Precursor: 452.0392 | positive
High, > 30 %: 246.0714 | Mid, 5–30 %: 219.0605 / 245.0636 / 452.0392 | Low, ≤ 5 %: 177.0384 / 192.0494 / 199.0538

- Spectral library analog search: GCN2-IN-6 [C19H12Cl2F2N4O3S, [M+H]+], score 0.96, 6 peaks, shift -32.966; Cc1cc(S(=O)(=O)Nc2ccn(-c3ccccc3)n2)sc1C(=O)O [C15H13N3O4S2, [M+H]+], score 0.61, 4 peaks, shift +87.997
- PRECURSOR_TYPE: [M+H]+
- Possible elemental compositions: C18H12ClF2N5O3S (+0.4 ppm), C13H17F3NO9PS (+1.2 ppm), C23H8F3NO6 (+3.4 ppm), C10H15F5NO11P (+3.6 ppm), C18H21Cl2FNO3PS (-4.8 ppm); 182 CHNOPSFCl formulas within 5 ppm
- Write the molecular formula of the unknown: C18H12ClF2N5O3S
- Annotate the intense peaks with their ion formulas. 245.0636 C12H7F2N4+
- rdbe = 14
- Ontology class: Pyridinesulfonamides
- Which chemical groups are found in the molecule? methoxy; aniline nitrogen; sulfonamide; benzene ring; pyridine; pyrimidine; aryl fluoride
- Can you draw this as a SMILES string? COc1ncc(Cl)cc1S(=O)(=O)Nc1ccc(F)c(C#Cc2cnc(N)nc2)c1F
- Identified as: GCN2iB
- MS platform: Orbitrap ID-X
- Collision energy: NCE 20/45/60 merged
